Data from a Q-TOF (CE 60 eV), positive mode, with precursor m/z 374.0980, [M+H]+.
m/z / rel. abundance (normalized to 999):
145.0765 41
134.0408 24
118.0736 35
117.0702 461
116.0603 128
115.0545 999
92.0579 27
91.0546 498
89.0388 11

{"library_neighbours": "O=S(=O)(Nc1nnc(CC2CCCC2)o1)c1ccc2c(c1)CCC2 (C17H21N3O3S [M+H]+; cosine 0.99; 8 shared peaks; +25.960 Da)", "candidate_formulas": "C12H21ClF5NO2S (+1.5 ppm), C11H21F5NO3PS (+2.0 ppm), C18H16FN3O3S (+2.9 ppm), C14H15N9S2 (+4.1 ppm), C10H15F4N7O2S (-9.9 ppm); 125 CHNOPSFCl formulas within 10 ppm", "formula": "C18H16FN3O3S", "diagnostic_ions": "91.0546 = benzyl/tropylium", "smiles": "c1(-c2cc(F)ccc2C)nnc(NS(=O)(=O)c2ccc3c(c2)CCC3)o1"}
